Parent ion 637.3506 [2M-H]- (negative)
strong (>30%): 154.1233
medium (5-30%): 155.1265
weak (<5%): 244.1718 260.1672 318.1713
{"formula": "C18H25NO4", "fragments": "260.1672 C16H22NO2-, 154.1233 C9H16NO-", "smiles": "C(c1ccc(OCC(=O)O)cc1)N(C)C(=O)C1CCCCCC1", "name": "2-{4-[(1-cycloheptyl-N-methylformamido)methyl]phenoxy}acetic acid", "instrument": "Bruker timsTOF Pro 2", "collision_energy": "60 eV", "ccs": "255.6"}
